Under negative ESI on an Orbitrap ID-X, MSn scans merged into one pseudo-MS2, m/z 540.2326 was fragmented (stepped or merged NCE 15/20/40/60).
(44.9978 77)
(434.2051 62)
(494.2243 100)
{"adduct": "[M+HCOO]-", "formula": "C25H32F3N3O4", "smiles": "CC(Cc1cc2c(c(C(N)=O)c1)N(CCCO)CC2)NCCOc1ccccc1OCC(F)(F)F", "name": "Silodosin"}
